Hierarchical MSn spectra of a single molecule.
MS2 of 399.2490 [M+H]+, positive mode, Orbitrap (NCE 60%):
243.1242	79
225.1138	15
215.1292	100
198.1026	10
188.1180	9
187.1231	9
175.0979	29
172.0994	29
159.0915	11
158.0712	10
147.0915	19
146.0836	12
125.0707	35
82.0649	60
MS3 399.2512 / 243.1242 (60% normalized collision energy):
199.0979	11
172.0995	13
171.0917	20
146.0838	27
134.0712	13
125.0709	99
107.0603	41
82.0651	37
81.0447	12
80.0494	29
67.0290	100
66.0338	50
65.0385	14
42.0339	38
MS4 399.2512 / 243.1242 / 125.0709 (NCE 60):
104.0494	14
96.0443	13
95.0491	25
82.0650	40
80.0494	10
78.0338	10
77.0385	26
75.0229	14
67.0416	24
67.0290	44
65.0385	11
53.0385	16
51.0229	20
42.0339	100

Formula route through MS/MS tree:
C21H31N6O2+, minus C8H16N2O gives C13H15N4O+, minus C7H6N2 gives C6H9N2O+
Elemental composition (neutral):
C21H30N6O2
SMILES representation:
C(C)(C)c1nn(-c2nc(C)cc(C)n2)cc1C(=O)N(C)CC1CCN(C(C)=O)C1
